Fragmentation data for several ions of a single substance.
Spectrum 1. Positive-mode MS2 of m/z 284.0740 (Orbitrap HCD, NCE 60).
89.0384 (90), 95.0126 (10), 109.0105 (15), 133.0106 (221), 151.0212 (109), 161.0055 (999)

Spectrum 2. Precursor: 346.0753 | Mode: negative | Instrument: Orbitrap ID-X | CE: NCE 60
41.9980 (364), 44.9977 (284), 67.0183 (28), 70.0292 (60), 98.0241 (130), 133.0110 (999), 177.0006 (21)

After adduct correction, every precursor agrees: 301.0773 from 284.0740 as [M+H-H2O]+; 301.0771 from 346.0753 as [M+HCOO]-.
Which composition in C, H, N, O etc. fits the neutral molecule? C16H15NO3S. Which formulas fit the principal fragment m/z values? from the [M+H-H2O]+ precursor, 161.0055 C9H5OS+, 133.0106 C8H5S+, 89.0384 C7H5+. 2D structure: CC(O)(CNC(=O)c1cc2ccccc2s1)c1ccco1.
